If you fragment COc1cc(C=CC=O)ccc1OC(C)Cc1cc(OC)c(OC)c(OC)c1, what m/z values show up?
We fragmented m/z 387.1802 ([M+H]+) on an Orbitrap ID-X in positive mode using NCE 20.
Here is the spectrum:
m/z 209.117; relInt 999; id C12H17O3+ / m/z 223.116; relInt 622 / m/z 179.070; relInt 115; id C10H11O3+ / m/z 209.081; relInt 63; id C11H13O4+ / m/z 139.075; relInt 47; id C8H11O2+ / m/z 287.128; relInt 35; id C17H19O4+ / m/z 165.055; relInt 28; id C9H9O3+ / m/z 181.086; relInt 27; id C10H13O3+ / m/z 249.112; relInt 23
